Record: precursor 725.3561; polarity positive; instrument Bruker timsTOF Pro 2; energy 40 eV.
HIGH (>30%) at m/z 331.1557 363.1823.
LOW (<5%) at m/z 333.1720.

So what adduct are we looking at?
[2M+H]+
Monoisotopic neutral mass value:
362.1743
Which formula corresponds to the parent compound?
C21H22N4O2
Can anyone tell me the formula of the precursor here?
C42H45N8O4+
Structure, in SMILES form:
COCc1cccc(CC(=O)Nc2cccc(-c3nc(C4CC4)n[nH]3)c2)c1
